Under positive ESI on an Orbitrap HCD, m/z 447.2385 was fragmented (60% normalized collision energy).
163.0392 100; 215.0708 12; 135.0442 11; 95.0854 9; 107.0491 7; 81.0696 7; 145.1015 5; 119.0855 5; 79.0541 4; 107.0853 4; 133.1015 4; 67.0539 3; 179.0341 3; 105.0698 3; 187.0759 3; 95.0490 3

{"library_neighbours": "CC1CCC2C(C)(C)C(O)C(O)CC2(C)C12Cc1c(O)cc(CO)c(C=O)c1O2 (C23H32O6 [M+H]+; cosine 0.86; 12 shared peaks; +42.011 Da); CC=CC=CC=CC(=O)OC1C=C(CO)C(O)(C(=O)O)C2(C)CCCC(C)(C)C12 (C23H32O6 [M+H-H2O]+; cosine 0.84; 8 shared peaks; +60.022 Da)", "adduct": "[M+H]+", "formula": "C25H34O7", "precursor_ion": "C25H35O7+", "fragments": "215.0708 C13H11O3+; 163.0392 C9H7O3+; 135.0442 C8H7O2+", "class": "Benzofurans", "groups": "ester; aldehyde; phenol; alcohol; benzene ring", "smiles": "CC(=O)OC1C(O)CC2(C)C(CCC(C)C23Cc2c(O)cc(CO)c(C=O)c2O3)C1(C)C", "main_genus": "Stachybotrys"}
